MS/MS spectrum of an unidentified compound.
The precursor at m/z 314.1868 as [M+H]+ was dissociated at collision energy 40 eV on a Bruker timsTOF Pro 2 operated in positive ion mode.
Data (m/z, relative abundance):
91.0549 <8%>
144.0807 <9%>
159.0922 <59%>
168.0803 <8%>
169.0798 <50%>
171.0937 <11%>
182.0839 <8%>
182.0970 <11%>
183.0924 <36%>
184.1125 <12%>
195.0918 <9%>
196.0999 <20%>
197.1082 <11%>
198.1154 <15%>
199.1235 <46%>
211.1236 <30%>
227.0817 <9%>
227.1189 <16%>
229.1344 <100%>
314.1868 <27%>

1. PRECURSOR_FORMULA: C18H24N3O2+
2. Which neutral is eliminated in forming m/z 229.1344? C4H7NO
3. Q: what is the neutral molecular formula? C18H23N3O2
4. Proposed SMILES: Cc1ccccc1-n1nccc1C1OCCC1C(=O)NC(C)C
